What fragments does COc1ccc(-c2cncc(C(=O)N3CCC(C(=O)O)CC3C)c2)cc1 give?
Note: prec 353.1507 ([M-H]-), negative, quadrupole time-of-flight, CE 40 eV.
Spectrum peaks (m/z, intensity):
strong (>30%): 169.053 184.076 [C12H10NO-] 293.131 [C18H17N2O2-]
medium (5-30%): 106.067 [C7H8N-] 142.039 142.043 238.088 [C15H12NO2-] 248.072 [C16H10NO2-] 252.101 264.104 [C17H14NO2-] 294.140 [C18H18N2O2-] 307.143
CCS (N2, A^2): 198.0
